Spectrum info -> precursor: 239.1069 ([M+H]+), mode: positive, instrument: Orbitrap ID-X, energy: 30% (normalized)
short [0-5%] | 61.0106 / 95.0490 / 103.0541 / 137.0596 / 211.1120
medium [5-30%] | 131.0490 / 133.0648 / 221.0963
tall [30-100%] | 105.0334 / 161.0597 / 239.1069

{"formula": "C16H14O2", "smiles": "COc1ccc(C=CC(=O)c2ccccc2)cc1", "name": "4-Methoxychalcone"}
